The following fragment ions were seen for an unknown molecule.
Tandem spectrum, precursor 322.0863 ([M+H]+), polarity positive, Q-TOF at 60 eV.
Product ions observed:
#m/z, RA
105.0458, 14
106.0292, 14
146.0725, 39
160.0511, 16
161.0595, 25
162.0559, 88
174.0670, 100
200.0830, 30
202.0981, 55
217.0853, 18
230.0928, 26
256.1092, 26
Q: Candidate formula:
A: C14H15N3O4S
Q: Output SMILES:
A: c12cc(-c3nnc4n3CCS(=O)(=O)CC4)ccc1OCCO2
